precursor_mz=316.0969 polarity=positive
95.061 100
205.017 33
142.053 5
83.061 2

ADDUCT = [M+H]+
NEUTRAL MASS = 315.0887
CANDIDATE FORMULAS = C12H15ClFN5O2 (-0.7 ppm), C12H14F5NO3 (+0.8 ppm), C18H15F2NS (+0.9 ppm), C15H14ClN5O (+3.0 ppm), C14H14N5O2P (+3.5 ppm); 54 CHNOPSFCl formulas within 10 ppm
FORMULA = C15H14ClN5O
SMILES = Cn1ccnc1CNC(=O)c1ccn(-c2ccc(Cl)cc2)n1
INSTRUMENT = Bruker timsTOF Pro 2
COLLISION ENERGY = 40 eV
CCS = 179.1
